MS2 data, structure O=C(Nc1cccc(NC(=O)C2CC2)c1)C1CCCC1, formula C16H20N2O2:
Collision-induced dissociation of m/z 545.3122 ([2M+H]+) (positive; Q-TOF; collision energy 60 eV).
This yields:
109.0777   80
177.1042   100
187.0875   23
Ion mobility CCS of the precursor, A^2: 241.7
